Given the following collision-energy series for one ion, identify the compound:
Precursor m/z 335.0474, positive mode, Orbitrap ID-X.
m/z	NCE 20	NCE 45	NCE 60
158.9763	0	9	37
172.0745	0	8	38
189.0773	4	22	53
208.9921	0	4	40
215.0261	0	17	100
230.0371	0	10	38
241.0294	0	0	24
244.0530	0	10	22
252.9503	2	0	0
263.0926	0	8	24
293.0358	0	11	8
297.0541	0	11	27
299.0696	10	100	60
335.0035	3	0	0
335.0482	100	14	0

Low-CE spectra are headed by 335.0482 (C15H13Cl2N4O+); high-CE spectra are headed by 215.0261 (C13H8ClO+).
Q: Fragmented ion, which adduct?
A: [M+H]+
Q: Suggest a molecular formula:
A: C15H12Cl2N4O
Q: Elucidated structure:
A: O=C1CCCC2=C1C(c1ccc(Cl)cc1Cl)n1ncnc1N2
